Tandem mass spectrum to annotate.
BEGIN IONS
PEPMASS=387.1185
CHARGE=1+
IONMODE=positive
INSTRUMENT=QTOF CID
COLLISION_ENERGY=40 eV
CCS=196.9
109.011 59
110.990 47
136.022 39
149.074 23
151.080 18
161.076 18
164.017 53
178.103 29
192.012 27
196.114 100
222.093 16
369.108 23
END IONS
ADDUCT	[M+H]+
NEUTRAL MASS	386.1100
FRAGMENTS	196.114 C11H15FNO+, 178.103 C11H13FN+, 136.022 C7H6NS+
FORMULA	C20H19FN2O3S
SMILES	Cc1cc(C2CN(C(=O)Cc3coc(-c4cccs4)n3)CCO2)ccc1F
